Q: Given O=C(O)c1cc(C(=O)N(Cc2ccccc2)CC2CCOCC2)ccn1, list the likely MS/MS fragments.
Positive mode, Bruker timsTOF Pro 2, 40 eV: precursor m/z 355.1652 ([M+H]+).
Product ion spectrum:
S above 30% of base peak	91.0548 [C7H7+]
M 5-30%	154.0655 [C11H8N+]; 167.0742 [C12H9N+]; 168.0817 [C12H10N+]; 182.0605; 223.0873 [C14H11N2O+]
W below 5%	97.0653 [C6H9O+]; 122.0243 [C6H4NO2+]; 190.0864; 197.0718 [C12H9N2O+]
CCS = 189.1
